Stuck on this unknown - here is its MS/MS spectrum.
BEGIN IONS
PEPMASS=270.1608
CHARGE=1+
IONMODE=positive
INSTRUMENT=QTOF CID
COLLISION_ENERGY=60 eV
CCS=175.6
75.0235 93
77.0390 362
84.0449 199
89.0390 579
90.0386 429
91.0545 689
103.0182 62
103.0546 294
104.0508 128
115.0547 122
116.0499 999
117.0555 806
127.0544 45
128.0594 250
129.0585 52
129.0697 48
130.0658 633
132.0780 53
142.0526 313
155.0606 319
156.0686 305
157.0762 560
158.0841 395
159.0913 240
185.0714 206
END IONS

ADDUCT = [M+H]+
PRECURSOR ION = C16H20N3O+
FORMULA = C16H19N3O
GROUPS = amide; benzene ring; pyrazole
SMILES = Cc1ccn(-c2ccc(C(=O)NC3(C)CCC3)cc2)n1
